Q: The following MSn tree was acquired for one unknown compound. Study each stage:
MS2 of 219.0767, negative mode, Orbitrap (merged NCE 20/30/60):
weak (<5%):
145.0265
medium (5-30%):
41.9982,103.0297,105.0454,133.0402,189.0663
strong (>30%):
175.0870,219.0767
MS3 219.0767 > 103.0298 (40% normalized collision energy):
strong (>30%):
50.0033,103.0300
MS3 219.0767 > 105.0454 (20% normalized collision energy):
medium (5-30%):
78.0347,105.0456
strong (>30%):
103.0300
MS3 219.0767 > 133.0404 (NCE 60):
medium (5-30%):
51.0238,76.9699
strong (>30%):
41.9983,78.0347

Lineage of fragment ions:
C11H11N2O3- -(C5H8O3)-> C6H3N2-
C11H11N2O3- -(C5H6O3)-> C6H5N2-
C11H11N2O3- -(C4H6O2)-> C7H5N2O-
{"adduct": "[M-H]-", "formula": "C11H12N2O3", "smiles": "O=C(O)C1CC(=O)N(Cc2cccnc2)C1"}
